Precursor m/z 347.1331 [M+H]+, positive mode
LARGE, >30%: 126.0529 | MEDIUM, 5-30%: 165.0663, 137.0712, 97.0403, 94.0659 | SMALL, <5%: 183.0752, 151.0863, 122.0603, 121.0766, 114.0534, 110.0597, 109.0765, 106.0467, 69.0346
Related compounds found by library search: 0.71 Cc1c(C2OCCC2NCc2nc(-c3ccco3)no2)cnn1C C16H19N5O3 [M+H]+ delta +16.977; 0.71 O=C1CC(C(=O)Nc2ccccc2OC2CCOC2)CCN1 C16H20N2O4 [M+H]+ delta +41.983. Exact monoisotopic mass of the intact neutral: 346.1253. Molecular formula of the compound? C14H17F3N4O3. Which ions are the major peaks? 165.0663 C8H9N2O2+, 137.0712 C7H9N2O+, 126.0529 C4H7F3N+. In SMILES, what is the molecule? Cc1noc(C2CC2)c1NC(=O)N1CC(=O)N(CCC(F)(F)F)C1. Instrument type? Bruker timsTOF Pro 2. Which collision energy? 40 eV. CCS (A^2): 183.9.
